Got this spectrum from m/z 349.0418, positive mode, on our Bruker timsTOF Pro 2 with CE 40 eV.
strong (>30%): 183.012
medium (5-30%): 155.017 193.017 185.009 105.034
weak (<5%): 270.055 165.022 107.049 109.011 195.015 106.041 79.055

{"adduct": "[M+H]+", "formula": "C16H13ClN2O3S", "smiles": "CN(C(=O)c1cccc(S(C)(=O)=O)c1)c1cc(Cl)ccc1C#N"}
